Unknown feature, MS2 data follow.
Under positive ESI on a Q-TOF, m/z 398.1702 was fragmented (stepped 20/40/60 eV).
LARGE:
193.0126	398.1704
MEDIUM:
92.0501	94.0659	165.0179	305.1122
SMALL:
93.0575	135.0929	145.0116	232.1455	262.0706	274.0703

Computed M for [M+H]+: 398.1702 - 1.0073 = 397.1629
Of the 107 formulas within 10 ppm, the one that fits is C22H24FN3OS (+1.3 ppm, RDBE 12).
Peak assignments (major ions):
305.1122 C16H18FN2OS+, loss of C6H7N
232.1455 C13H18N3O+, loss of C9H7FS
193.0126 C10H6FOS+, loss of C12H19N3
165.0179 C9H6FS+, loss of C13H19N3O
Cleavage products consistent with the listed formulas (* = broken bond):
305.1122 *N(C)CC1CCN(C(=O)c2sc3cccc(F)c3c2C)C1
232.1455 *C(=O)N1CCC(CN(C)Cc2cccnc2)C1
193.0126 *C(=O)c1sc2cccc(F)c2c1C
165.0179 *c1sc2cccc(F)c2c1C
Note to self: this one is Cc1c(C(=O)N2CCC(CN(C)Cc3cccnc3)C2)sc2cccc(F)c12, C22H24FN3OS.
